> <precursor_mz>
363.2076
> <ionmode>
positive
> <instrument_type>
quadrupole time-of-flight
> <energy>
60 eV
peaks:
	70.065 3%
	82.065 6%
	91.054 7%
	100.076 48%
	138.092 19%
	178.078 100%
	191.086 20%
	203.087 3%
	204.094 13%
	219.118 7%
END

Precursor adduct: [M+H]+. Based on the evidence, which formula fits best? C23H26N2O2. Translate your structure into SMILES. c1ccc2c(c1)C1c3ccccc3C2CC1CNC(=O)C1(N)CCOCC1.
